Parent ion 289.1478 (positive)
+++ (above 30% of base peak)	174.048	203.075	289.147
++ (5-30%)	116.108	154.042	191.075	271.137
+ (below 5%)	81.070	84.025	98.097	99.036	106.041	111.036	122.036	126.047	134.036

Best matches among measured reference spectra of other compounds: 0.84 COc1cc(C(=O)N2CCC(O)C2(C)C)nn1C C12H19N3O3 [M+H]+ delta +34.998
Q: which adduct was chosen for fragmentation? [M+H]+
Candidate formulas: C12H18F2N4O2 (+2.6 ppm), C14H24O4S (+3.4 ppm), C14H25ClN2S (-7.5 ppm); 19 CHNOPSFCl formulas within 10 ppm
Which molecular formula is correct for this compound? C12H18F2N4O2
Which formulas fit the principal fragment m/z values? 271.137 C12H17F2N4O+; 203.075 C7H9F2N4O+; 191.075 C6H9F2N4O+; 174.048 C6H6F2N3O+; 116.108 C6H14NO+
What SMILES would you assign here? CC(C)(O)C1CN(C(=O)Nc2ccn(CC(F)F)n2)C1
Instrument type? Bruker timsTOF Pro 2
CE: stepped 20/40/60 eV
Collision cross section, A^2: 166.9
